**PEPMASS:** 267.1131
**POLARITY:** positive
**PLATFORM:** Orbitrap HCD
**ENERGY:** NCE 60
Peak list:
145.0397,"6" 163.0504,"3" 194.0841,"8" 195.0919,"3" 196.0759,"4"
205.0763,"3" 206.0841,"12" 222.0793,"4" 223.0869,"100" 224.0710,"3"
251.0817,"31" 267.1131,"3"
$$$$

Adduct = [M+H]+
Candidate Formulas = C8H16ClFN6O (0.0 ppm), C16H14N2O2 (+1.1 ppm), C11H17F3N2S (-2.4 ppm), C13H15FN2O3 (-3.2 ppm), C8H18N4O4S (+3.6 ppm); 11 CHNOPSFCl formulas within 5 ppm
Formula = C16H14N2O2
Fragments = 251.0817 C15H11N2O2+; 223.0869 C14H11N2O+; 222.0793 C14H10N2O+; 206.0841 C14H10N2+; 205.0763 C14H9N2+; 195.0919 C13H11N2+; 194.0841 C13H10N2+; 145.0397 C8H5N2O+
Smiles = COc1cc2ncc(-c3ccccc3)nc2cc1OC
